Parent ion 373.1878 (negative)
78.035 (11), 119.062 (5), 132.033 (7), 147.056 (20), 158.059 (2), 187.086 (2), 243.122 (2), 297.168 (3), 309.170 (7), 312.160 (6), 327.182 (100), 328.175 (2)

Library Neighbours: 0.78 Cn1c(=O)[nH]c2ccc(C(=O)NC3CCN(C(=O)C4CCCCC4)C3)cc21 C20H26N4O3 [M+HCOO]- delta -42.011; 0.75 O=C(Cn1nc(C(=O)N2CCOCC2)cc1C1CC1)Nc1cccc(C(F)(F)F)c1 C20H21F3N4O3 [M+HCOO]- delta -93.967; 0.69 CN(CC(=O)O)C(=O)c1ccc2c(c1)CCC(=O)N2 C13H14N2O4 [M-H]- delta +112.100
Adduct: [M+HCOO]-
Neutral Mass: 328.1899
Candidate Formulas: C18H24N4O2 (-1.0 ppm), C17H28O6 (+3.1 ppm), C11H21FN10O (+3.7 ppm), C12H26F2N4O4 (-8.0 ppm), C13H30FN2O4P (-9.5 ppm); 29 CHNOPSFCl formulas within 10 ppm
Formula: C18H24N4O2
Precursor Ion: C19H25N4O4-
Fragments: 327.182 C18H23N4O2-, 309.170 C18H21N4O-, 147.056 C8H7N2O-, 132.033 C7H4N2O-, 78.035 C5H4N-
Smiles: CCn1cc(C(=O)NC(C)c2cccnc2)c(C2CCOCC2)n1
Instrument: Bruker timsTOF Pro 2
Collision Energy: 40 eV
Ccs: 198.5
